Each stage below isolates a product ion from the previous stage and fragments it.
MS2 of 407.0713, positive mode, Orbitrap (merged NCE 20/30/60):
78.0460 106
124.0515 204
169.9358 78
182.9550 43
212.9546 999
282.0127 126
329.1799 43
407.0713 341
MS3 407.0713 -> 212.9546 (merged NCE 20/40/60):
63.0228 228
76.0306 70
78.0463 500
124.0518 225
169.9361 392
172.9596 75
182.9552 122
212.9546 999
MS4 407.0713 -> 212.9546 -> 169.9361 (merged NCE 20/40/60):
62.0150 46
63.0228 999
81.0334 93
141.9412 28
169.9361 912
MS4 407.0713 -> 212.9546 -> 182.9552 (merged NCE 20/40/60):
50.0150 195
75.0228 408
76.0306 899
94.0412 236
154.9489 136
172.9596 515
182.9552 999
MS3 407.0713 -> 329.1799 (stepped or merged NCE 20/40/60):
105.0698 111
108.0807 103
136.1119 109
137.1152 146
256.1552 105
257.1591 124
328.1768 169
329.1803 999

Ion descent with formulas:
C17H20BrN4O3+ -(C9H14N4O)-> C8H6BrO2+ -(C2H3O)-> C6H3BrO+
Adduct	[M+H]+
Formula	C17H19BrN4O3
Smiles	c1c(OC)ccc(Br)c1C(=O)N1CCC(n2cc(NC(C)=O)cn2)C1
